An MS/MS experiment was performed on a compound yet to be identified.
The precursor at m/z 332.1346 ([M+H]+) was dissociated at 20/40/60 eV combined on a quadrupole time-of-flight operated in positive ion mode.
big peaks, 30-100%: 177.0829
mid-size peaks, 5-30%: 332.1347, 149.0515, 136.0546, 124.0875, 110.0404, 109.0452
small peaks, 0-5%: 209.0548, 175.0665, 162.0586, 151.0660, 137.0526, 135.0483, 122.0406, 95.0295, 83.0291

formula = C16H18FN5S
name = 1-ethyl-5-fluoro-2-({[5-methyl-4-(prop-2-en-1-yl)-4H-1,2,4-triazol-3-yl]sulfanyl}methyl)-1H-1,3-benzodiazole
smiles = C=CCn1c(C)nnc1SCc1nc2cc(F)ccc2n1CC
